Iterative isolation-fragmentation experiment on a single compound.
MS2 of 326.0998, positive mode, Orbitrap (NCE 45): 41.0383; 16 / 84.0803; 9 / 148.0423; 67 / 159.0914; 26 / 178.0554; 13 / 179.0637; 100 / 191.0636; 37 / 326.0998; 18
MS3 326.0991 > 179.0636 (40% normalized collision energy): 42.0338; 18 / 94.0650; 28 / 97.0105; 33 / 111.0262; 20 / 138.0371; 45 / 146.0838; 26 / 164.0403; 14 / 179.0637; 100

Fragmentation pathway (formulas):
C14H20N3O2S2+ -(C5H9NO2S)-> C9H11N2S+
adduct: [M+H]+
formula: C14H19N3O2S2
smiles: Cc1nn(CCNS(=O)(=O)C2CC2)c(C)c1-c1cccs1
